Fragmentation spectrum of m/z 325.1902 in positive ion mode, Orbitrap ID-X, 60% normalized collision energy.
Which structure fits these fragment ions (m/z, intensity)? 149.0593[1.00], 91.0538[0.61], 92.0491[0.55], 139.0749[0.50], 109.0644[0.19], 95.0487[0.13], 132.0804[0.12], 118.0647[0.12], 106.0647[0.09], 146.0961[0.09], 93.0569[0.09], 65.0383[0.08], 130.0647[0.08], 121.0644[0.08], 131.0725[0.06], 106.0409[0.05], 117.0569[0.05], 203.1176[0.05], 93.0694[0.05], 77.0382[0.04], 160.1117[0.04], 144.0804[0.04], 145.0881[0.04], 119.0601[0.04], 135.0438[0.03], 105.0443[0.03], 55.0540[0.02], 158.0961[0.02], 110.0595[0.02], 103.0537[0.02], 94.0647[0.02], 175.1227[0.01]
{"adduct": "[M+H]+", "neutral_mass": "324.1838", "fragments": "149.0593 C9H9O2+, 132.0804 C9H10N+, 118.0647 C8H8N+, 109.0644 C7H9O+, 106.0647 C7H8N+, 95.0487 C6H7O+, 92.0491 C6H6N+, 91.0538 C7H7+", "formula": "C20H24N2O2", "smiles": "COc1cc(C(=O)N2CCC(Cc3cccnc3)CC2)ccc1C"}
